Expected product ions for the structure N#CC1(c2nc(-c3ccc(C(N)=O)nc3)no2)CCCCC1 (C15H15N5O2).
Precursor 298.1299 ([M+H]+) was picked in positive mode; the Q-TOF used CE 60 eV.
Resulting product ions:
+++ (above 30% of base peak) | 79.055 [C6H7+] 81.071 [C6H9+]
++ (5-30%) | 77.040 [C6H5+] 91.055 [C7H7+] 93.058 [C6H7N+] 108.082 [C7H10N+]
+ (below 5%) | 91.030 [C5H3N2+] 116.037
Collision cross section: 180.5
